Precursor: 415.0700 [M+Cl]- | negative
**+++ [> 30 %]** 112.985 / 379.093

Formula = C18H18F2N2O3S
Precursor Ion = C18H18ClF2N2O3S-
Fragments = 379.093 C18H17F2N2O3S-
Neutral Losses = ClH (hydrogen chloride) to 379.093
Rdbe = 10
Smiles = O=C(Nc1ccccc1)C1CCN(S(=O)(=O)c2cccc(F)c2F)CC1
Name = 1-(2,3-difluorobenzenesulfonyl)-N-phenylpiperidine-4-carboxamide
Instrument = Orbitrap ID-X
Collision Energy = 20% (normalized)
